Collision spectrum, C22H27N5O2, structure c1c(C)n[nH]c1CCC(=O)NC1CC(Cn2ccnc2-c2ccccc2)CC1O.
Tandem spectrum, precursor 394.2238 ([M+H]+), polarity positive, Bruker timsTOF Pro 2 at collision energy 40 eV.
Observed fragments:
Product m/z: 95.061 96.081 97.066 109.076 114.092 136.088 137.072 145.077 232.145 250.155 258.160 394.226
Relative intensity: 17 11 3 27 10 81 100 68 5 22 10 14
annotation: [C5H7N2+] [C6H10N+] [C6H9O+] [C6H9N2+] [C6H12NO+] [C7H10N3+] [C7H9N2O+] [C9H9N2+] [C13H18N3O+] [C13H20N3O2+] [C15H20N3O+] [C22H28N5O2+]
